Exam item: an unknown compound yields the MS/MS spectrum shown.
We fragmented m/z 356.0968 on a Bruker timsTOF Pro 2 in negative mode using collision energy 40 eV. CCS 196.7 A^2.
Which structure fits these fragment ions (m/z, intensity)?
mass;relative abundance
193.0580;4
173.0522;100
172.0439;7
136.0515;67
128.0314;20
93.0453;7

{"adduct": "[M-H]-", "formula": "C17H13F2N5O2", "smiles": "Cc1c(C(=O)Nc2ccc(C(N)=O)nc2)cnn1-c1ccc(F)cc1F"}
